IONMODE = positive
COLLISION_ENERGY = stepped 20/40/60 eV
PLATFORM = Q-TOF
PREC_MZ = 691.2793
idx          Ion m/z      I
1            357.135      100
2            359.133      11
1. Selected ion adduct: [2M+Na]+
2. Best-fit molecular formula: C18H23ClN2O2
